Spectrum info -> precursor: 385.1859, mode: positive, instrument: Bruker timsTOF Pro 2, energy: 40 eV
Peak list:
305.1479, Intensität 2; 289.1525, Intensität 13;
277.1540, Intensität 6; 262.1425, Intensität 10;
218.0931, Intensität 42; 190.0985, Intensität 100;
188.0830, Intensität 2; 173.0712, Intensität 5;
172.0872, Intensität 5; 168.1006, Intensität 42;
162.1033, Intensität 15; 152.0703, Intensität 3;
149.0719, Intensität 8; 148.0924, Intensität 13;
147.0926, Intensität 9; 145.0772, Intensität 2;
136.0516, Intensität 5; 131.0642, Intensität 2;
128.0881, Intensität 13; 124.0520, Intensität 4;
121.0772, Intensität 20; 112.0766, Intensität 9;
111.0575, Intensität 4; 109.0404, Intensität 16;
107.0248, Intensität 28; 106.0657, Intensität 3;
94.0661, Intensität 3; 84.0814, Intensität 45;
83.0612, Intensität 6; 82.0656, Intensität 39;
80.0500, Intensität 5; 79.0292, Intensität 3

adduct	[M+H]+
neutral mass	384.1773
precursor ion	C18H24F3N4O2+
fragments	218.0931 C11H12N3O2+; 168.1006 C7H13F3N+; 84.0814 C5H10N+
diagnostic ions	84.0814 = tetrahydropyridinium (piperidine type)
formula	C18H23F3N4O2
rdbe	8
groups	amide; aniline nitrogen; nitrile; piperidine; pyrrolidine; trifluoromethyl
smiles	Cc1nc(C#N)c(N2CCC(C(=O)N3CCC(C(F)(F)F)C3(C)C)CC2)o1
